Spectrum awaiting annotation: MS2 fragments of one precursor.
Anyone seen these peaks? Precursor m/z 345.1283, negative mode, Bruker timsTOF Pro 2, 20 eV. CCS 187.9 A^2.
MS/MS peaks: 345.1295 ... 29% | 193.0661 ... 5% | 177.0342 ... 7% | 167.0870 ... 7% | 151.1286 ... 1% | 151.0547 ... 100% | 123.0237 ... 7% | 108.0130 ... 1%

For [M-H]- the neutral molecule weighs 345.1283 + 1.0073 = 346.1356.
Of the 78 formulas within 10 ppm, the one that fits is C18H22N2O3S (+1.3 ppm, RDBE 9).
Subformula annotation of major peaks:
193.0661 C14H9O-, loss of C4H12N2O2S
177.0342 C5H9N2O3S-, loss of C13H12
167.0870 C13H11-, loss of C5H10N2O3S
151.0547 C4H11N2O2S-, loss of C14H10O
Annotated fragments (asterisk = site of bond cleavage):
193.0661 *C(=O)Cc1ccc(-c2ccccc2)cc1
177.0342 *C(=O)NCCNS(=O)(=O)CC
167.0870 *Cc1ccc(-c2ccccc2)cc1
151.0547 *NCCNS(=O)(=O)CC
Compound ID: 2-{[1,1'-biphenyl]-4-yl}-N-(2-ethanesulfonamidoethyl)acetamide; molecular formula C18H22N2O3S; SMILES C(CNS(=O)(=O)CC)NC(=O)Cc1ccc(-c2ccccc2)cc1
